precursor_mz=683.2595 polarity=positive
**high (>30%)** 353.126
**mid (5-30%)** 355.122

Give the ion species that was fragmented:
[2M+Na]+
Best-fit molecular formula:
C13H22N4O4S
Which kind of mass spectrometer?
Bruker timsTOF Pro 2
Energy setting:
20/40/60 eV combined
CCS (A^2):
243.2
